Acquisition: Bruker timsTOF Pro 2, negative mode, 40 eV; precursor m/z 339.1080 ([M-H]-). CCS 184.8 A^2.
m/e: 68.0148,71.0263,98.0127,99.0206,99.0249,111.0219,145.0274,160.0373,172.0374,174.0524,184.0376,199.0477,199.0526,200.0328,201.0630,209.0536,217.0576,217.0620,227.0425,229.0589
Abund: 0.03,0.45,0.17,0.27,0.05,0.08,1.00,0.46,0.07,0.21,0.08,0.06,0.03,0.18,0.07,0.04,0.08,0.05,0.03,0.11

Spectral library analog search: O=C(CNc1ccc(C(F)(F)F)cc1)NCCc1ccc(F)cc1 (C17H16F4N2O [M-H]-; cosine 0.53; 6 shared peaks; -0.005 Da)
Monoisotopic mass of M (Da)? 340.1147
What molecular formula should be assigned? C15H15F3N4O2
What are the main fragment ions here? 229.0589 C10H8F3N2O-, 200.0328 C9H5F3NO-, 184.0376 C9H5F3N-, 174.0524 C8H7F3N-, 160.0373 C7H5F3N-, 145.0274 C7H4F3-, 111.0219 C4H3N2O2-, 71.0263 C2H3N2O-
Substructure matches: amide, aniline nitrogen, benzene ring, trifluoromethyl
Connectivity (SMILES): O=C(CNc1cccc(C(F)(F)F)c1)NCc1nc(C2CC2)no1
